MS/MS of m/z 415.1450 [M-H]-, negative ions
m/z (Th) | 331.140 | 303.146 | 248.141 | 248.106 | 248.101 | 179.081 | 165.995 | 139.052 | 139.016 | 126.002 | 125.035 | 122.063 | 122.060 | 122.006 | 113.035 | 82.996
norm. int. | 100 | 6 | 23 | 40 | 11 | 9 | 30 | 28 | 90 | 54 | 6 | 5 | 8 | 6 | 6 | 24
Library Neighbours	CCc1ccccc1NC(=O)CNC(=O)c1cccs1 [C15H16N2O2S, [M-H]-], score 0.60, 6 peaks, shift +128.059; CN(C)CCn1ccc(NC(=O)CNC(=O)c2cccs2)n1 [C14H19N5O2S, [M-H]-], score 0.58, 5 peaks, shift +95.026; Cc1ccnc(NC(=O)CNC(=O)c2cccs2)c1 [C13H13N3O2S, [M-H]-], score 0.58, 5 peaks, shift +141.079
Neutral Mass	416.1518
Formula	C20H24N4O4S
Precursor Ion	C20H23N4O4S-
Smiles	COc1cccc(N2CCN(C(=O)CNC(=O)CNC(=O)c3cccs3)CC2)c1
Instrument	Bruker timsTOF Pro 2
Collision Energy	40 eV
Ccs	192.4
